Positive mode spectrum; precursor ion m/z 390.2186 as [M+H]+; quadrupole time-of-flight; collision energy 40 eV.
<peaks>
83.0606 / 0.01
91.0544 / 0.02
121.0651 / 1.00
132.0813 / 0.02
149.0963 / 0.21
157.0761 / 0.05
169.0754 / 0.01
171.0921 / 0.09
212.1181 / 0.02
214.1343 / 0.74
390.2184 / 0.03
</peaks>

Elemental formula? C24H27N3O2
Motif-indicating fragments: 121.0651 = methoxybenzyl
Candidate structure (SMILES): COc1ccc(CC(C)C(=O)N2CCN(c3cncc4ccccc34)CC2)cc1
